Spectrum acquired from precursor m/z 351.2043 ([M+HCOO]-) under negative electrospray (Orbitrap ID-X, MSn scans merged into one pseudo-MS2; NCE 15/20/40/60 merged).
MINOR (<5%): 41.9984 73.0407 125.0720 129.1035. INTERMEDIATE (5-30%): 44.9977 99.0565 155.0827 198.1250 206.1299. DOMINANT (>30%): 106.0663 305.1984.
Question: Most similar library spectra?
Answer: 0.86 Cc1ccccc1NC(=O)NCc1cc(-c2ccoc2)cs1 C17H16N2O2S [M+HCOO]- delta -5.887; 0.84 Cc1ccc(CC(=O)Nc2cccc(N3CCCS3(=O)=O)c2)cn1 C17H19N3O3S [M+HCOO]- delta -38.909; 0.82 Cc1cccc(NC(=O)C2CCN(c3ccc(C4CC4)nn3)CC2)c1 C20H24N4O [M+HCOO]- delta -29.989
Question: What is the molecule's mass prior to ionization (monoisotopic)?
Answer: 306.2056
Question: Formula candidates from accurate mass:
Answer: C9H26N10S (-0.5 ppm), C16H26N4O2 (+1.7 ppm), C16H34OS2 (+3.2 ppm), C14H31N2O3P (-3.7 ppm), C11H27ClN8 (+4.5 ppm); 7 CHNOPSFCl formulas within 5 ppm
Question: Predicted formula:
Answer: C16H26N4O2
Question: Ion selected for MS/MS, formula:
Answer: C17H27N4O4-
Question: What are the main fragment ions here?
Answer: 305.1984 C16H25N4O2-, 206.1299 C11H16N3O-, 198.1250 C9H16N3O2-, 155.0827 C7H11N2O2-, 129.1035 C6H13N2O-, 125.0720 C6H9N2O-, 106.0663 C7H8N-, 99.0565 C4H7N2O-
Question: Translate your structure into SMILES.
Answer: CC(C)C(N)C(=O)NCC(=O)NCCN(C)c1ccccc1
